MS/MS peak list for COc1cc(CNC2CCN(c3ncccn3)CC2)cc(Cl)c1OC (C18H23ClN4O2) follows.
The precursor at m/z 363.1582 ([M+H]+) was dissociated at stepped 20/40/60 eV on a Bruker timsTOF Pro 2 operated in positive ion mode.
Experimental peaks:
77.0391 | 0.08 <C6H5+>
92.0261 | 0.02
107.0497 | 0.03 <C7H7O+>
120.0210 | 0.04
135.0443 | 0.02 <C8H7O2+>
141.0105 | 0.06 <C7H6ClO+>
185.0373 | 1.00 <C9H10ClO2+>
